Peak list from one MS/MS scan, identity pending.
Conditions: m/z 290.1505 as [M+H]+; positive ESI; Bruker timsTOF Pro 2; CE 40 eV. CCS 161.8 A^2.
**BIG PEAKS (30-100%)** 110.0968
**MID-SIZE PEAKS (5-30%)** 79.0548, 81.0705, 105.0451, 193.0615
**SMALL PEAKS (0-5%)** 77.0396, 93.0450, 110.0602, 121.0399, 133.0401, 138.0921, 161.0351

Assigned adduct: [M+H]+. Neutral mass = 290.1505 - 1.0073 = 289.1432 Da.
Entry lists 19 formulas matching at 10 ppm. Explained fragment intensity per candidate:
C15H19N3O3 +2.0 ppm, 99%
C13H21F2N3S +2.8 ppm, 92%
C8H16FN9O2 +7.3 ppm, 86%
Since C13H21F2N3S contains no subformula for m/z 161.0351, and C15H19N3O3 yields C8H5N2O2+, the latter is preferred.
We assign C15H19N3O3, which fits the MS/MS peaks best (+2.0 ppm; RDBE = 8).
Key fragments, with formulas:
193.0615 C9H9N2O3+, loss of C6H11N
161.0351 C8H5N2O2+, loss of C7H15NO
133.0401 C7H5N2O+, loss of C8H15NO2
110.0968 C7H12N+, loss of C8H8N2O3
105.0451 C6H5N2+, loss of C9H15NO3
81.0705 C6H9+, loss of C9H11N3O3
79.0548 C6H7+, loss of C9H13N3O3
Candidate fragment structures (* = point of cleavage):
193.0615 *CC(=O)Nc1cccc(C(=O)OC)n1
161.0351 *CC(=O)Nc1cccc(C(*)=O)n1
133.0401 *CC(=O)Nc1cccc(*)n1
110.0968 *CN1CC2CCC2C1
Assigned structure COC(=O)c1cccc(NC(=O)CN2CC3CCC3C2)n1; molecular formula C15H19N3O3.
